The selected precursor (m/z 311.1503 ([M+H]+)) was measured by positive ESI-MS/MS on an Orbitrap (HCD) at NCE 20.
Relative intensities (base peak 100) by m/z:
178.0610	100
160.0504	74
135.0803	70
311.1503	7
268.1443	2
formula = C17H18N4O2
fragments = 160.0504 C8H6N3O+; 135.0803 C9H11O+
smiles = COc1cc(C)cc(CNC(=O)c2cnn3ccc(C)nc23)c1
